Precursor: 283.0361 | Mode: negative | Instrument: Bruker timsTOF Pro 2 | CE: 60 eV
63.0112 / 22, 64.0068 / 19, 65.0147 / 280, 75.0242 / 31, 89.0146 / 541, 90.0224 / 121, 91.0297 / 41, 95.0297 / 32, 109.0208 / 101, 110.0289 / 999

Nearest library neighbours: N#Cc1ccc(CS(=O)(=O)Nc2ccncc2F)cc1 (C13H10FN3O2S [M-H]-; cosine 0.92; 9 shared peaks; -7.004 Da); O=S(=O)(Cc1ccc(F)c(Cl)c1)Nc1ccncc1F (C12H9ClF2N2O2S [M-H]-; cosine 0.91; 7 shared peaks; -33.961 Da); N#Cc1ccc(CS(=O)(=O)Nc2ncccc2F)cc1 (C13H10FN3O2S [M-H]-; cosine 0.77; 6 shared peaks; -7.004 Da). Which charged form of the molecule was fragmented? [M-H]-. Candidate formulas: C12H10F2N2O2S (+1.0 ppm), C8H13ClF4O4 (-1.7 ppm), C10H12F3O4P (+3.0 ppm), C7H5F5N6O (-4.0 ppm), C8H13ClN2O7 (+7.9 ppm); 50 CHNOPSFCl formulas within 10 ppm. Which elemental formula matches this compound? C12H10F2N2O2S. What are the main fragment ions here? 109.0208 C5H2FN2-, 90.0224 C5H2N2-, 89.0146 C5HN2-. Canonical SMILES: O=S(=O)(Cc1cccc(F)c1)Nc1ccncc1F.
